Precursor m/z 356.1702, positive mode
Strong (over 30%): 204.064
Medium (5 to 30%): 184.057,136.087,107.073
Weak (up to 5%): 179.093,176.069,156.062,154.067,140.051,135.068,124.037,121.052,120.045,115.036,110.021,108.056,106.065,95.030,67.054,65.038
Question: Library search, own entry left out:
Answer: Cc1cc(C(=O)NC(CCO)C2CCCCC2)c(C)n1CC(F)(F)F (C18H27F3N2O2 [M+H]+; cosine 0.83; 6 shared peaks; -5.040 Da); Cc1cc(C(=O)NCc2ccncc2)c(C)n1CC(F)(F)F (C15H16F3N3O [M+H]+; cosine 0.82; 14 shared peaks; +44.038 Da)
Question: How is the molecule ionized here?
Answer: [M+H]+
Question: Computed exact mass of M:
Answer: 355.1620
Question: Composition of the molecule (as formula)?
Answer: C16H20F3N5O
Question: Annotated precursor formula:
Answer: C16H21F3N5O+
Question: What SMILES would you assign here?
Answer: Cc1cc(C(=O)NCCc2nnc3n2CCC3)c(C)n1CC(F)(F)F
Question: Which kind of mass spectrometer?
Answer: Bruker timsTOF Pro 2
Question: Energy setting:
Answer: 60 eV
Question: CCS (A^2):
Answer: 184.9
